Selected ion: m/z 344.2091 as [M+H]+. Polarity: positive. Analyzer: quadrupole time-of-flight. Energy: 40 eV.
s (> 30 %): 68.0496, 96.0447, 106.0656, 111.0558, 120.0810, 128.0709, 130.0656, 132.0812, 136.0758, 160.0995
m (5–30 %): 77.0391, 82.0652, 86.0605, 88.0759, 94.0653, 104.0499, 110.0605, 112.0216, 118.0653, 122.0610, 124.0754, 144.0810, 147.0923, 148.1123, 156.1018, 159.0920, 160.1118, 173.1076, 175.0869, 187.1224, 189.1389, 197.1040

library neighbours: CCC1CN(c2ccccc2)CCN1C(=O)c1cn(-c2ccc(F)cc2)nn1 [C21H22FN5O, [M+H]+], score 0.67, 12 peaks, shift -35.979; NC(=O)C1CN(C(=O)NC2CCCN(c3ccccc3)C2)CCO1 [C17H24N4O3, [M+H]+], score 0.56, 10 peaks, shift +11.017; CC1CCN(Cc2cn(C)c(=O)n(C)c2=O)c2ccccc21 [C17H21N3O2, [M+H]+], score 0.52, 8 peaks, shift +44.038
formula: C18H25N5O2
smiles: CCC1CN(c2ccccc2)CCN1C(=O)c1cn(CCOC)nn1
